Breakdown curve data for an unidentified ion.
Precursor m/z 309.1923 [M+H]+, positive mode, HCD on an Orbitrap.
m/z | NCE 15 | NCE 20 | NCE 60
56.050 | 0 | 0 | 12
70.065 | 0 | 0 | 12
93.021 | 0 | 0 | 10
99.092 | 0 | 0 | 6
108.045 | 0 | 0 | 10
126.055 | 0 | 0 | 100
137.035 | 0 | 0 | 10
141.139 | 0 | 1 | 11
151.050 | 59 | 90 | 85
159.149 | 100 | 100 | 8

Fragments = 159.149 C8H19N2O+, 151.050 C7H7N2O2+, 141.139 C8H17N2+, 137.035 C6H5N2O2+, 93.021 C5H3NO+, 70.065 C4H8N+, 56.050 C3H6N+
Formula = C15H24N4O3
Smiles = CCC(O)CN1CCN(C(=O)Nc2cccc(OC)n2)CC1
